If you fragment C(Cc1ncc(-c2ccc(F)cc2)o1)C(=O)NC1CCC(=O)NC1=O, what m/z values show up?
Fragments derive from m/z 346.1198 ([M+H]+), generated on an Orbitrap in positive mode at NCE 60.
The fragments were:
# above 30% of base peak
121.045; 176.051 [C10H7FNO+]
# 5-30%
135.060
# below 5%
190.067 [C11H9FNO+]
